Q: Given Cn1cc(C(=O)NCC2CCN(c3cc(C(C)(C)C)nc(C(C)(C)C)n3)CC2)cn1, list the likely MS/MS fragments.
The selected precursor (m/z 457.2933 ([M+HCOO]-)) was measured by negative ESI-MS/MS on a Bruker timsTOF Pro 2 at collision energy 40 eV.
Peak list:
124.049:8 206.167:33 286.229:84 411.289:100
